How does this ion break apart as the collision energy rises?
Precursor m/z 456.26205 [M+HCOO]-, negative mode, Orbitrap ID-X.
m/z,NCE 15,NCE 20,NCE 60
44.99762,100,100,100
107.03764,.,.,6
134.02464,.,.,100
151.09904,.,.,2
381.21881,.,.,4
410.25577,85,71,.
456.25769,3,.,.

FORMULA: C23H33N5O2
SMILES: c1(NCCC)cc(N2CCC(CCC(=O)Nc3ccc(OCC)cc3)CC2)ncn1
